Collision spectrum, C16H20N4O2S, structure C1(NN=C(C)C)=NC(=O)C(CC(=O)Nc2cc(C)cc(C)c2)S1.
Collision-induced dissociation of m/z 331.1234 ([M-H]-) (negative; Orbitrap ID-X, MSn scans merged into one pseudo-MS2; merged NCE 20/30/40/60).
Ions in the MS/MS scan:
130.044 999 C4H8N3S-
57.975 905 CNS-
96.056 838 C4H6N3-
40.007 277 CN2-
96.009 186 C4H2NO2-
331.123 149 C16H19N4O2S-
120.082 132 C8H10N-
41.998 113 CNO-
